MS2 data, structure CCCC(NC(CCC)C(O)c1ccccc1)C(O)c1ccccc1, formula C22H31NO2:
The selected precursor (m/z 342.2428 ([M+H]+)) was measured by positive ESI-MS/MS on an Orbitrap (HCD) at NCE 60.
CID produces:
57.070:70[C4H9+] 71.049:58 79.054:159[C6H7+] 91.054:999[C7H7+] 103.054:161[C8H7+] 105.070:164[C8H9+] 106.065:206[C7H8N+] 107.049:76[C7H7O+] 117.070:454[C9H9+] 119.073:60[C8H9N+] 120.080:207[C8H10N+] 130.077:117[C10H10+] 143.085:71[C11H11+] 145.101:235[C11H13+] 162.128:452[C11H16N+]
